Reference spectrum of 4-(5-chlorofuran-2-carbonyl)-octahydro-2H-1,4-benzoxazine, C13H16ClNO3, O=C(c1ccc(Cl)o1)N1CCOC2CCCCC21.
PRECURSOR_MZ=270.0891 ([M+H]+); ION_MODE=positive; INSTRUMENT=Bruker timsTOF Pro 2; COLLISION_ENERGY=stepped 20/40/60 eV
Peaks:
mass=72.984;height=165 <C3H2Cl+>
mass=81.070;height=60 <C6H9+>
mass=124.112;height=54 <C8H14N+>
mass=128.974;height=1000 <C5H2ClO2+>
mass=172.016;height=371 <C7H7ClNO2+>
mass=173.000;height=156 <C7H6ClO3+>
mass=190.027;height=107 <C7H9ClNO3+>
mass=270.089;height=371 <C13H17ClNO3+>
Collision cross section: 158.0
